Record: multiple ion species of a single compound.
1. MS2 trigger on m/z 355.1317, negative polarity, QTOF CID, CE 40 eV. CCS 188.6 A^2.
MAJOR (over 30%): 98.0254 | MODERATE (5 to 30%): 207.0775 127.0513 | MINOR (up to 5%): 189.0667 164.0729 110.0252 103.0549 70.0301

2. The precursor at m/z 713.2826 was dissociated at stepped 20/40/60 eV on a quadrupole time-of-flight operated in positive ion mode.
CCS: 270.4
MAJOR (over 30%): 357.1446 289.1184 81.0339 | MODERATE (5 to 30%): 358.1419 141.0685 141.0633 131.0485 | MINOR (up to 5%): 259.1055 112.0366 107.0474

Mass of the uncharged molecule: 356.1390 from 355.1317 as [M-H]-, 356.1377 from 713.2826 as [2M+H]+.
Assigned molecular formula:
C19H20N2O5
Q: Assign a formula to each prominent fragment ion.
from the [2M+H]+ precursor, 357.1446 C19H21N2O5+; 289.1184 C15H17N2O4+; 131.0485 C9H7O+; 107.0474 C7H7O+; 81.0339 C5H5O+
Molecular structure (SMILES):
O=C(O)CC(NC(=O)C1CC(=O)N(Cc2ccco2)C1)c1ccccc1
